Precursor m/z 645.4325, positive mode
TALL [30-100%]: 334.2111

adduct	[2M+Na]+
neutral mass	311.2209
formula	C16H29N3O3
fragments	334.2111 C16H29N3NaO3+
instrument	Bruker timsTOF Pro 2
collision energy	20 eV
ccs	262.1
